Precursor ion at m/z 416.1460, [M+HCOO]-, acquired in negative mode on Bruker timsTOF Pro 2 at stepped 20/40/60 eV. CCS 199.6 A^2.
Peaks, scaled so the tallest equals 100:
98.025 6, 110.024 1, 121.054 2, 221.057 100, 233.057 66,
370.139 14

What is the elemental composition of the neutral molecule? C19H21N3O5
So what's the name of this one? N-[(5-carbamoylfuran-2-yl)methyl]-1-(2-methoxy-5-methylphenyl)-5-oxopyrrolidine-3-carboxamide
Structure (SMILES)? COc1ccc(C)cc1N1CC(C(=O)NCc2ccc(C(N)=O)o2)CC1=O
